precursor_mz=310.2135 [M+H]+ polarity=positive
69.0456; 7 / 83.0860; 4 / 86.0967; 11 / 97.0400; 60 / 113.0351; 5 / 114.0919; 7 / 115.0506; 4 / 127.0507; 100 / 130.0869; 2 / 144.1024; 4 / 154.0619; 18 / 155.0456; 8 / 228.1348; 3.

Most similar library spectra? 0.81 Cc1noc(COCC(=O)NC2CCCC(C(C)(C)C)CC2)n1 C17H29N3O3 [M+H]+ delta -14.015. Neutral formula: C16H27N3O3. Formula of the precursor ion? C16H28N3O3+. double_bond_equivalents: 5. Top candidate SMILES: Cc1noc(COCC(=O)N(CC(C)C)C2CCCCC2)n1. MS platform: Bruker timsTOF Pro 2. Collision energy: 40 eV. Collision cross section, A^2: 176.2.
